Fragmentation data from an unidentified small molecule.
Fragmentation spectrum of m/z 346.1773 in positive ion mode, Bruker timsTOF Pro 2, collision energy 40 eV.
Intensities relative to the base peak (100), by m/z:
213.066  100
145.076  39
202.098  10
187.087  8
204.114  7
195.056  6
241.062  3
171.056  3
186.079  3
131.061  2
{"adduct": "[M+H]+", "neutral_mass": "345.1689", "precursor_ion": "C18H24N3O4+", "fragments": "241.062 C13H9N2O3+, 213.066 C12H9N2O2+, 204.114 C11H14N3O+, 202.098 C11H12N3O+, 195.056 C12H7N2O+, 187.087 C11H11N2O+, 145.076 C9H9N2+", "formula": "C18H23N3O4", "rdbe": "9", "groups": "carboxylic acid; amide; benzene ring; indole", "smiles": "CNC(=O)Cn1ccc2ccc(NC(=O)C(C(=O)O)C(C)(C)C)cc21"}
